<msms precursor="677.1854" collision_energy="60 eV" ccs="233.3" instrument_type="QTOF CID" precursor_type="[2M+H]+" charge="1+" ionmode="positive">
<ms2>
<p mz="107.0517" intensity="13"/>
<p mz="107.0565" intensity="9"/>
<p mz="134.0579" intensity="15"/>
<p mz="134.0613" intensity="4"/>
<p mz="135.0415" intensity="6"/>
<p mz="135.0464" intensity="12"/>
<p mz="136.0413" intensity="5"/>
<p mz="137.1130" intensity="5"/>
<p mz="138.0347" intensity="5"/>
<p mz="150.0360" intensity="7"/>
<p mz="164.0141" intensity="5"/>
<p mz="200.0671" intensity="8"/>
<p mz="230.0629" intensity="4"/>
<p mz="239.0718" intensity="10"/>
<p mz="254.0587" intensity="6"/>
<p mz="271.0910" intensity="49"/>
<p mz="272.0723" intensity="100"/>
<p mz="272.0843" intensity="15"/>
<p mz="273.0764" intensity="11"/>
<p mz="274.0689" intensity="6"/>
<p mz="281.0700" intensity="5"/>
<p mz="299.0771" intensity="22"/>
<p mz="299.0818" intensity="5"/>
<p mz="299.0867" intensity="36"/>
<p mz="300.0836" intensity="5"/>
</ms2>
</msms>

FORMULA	C16H13F3N2O3
SMILES	NC(=O)c1cc(NC(=O)Cc2cccc(OC(F)F)c2)ccc1F
